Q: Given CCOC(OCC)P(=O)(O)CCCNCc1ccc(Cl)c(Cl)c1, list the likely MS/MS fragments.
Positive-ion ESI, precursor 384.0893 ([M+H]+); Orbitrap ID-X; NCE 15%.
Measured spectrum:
103.0751 : 7% C5H11O2+, 158.9770 : 4% C7H5Cl2+, 246.0004 : 6% C10H11Cl2NP+, 264.0109 : 100% C10H13Cl2NOP+, 292.0063 : 35% C11H13Cl2NO2P+, 338.0482 : 2% C13H19Cl2NO3P+, 384.0903 : 2% C15H25Cl2NO4P+
